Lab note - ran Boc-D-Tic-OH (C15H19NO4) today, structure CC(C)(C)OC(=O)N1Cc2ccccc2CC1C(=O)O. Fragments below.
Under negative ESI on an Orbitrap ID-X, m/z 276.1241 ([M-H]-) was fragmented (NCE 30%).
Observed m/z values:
41.998=23
73.065=11
115.055=33
130.065=100
158.060=72
159.044=47
176.071=21
202.050=82
